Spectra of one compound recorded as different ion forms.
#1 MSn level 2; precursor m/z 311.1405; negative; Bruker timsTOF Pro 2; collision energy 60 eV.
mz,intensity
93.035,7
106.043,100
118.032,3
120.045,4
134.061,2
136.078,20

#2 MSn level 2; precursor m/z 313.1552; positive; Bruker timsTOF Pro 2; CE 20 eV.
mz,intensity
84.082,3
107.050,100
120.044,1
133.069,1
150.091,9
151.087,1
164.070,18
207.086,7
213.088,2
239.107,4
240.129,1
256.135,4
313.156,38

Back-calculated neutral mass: 312.1478 from 311.1405 as [M-H]-, 312.1479 from 313.1552 as [M+H]+.
What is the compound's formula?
C18H20N2O3
Assign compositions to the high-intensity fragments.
from the [M+H]+ precursor, 164.070 C9H10NO2+; 150.091 C9H12NO+; 107.050 C7H7O+
Structure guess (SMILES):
CN(Cc1cccc(O)c1)C(=O)NCC1Cc2ccccc2O1
